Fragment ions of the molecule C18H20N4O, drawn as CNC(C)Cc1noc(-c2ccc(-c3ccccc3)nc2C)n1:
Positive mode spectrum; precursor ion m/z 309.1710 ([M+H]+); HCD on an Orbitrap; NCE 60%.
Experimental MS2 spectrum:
+ (below 5%): 56.050 [C3H6N+],97.076,114.103 [C5H12N3+],115.054,128.062,140.050,166.065 [C12H8N+],170.097 [C12H12N+],211.087
++ (5-30%): 153.057 [C11H7N+],169.065,169.089 [C12H11N+],186.092,195.092
+++ (above 30% of base peak): 58.065 [C3H8N+],141.070,167.073 [C12H9N+],168.081 [C12H10N+],196.076
